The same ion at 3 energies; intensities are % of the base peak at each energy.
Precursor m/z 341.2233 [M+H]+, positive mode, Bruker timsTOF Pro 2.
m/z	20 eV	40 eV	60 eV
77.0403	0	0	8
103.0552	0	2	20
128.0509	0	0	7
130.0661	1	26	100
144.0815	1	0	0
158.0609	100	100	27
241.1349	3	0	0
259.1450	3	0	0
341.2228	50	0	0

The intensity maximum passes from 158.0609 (C10H8NO+) at low energy to 130.0661 (C9H8N+) at high energy.
Q: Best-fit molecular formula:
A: C21H28N2O2
Q: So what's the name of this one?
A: 4-[4-(cyclohexyloxy)piperidine-1-carbonyl]-1-methyl-1H-indole
Q: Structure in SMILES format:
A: Cn1ccc2c(C(=O)N3CCC(OC4CCCCC4)CC3)cccc21
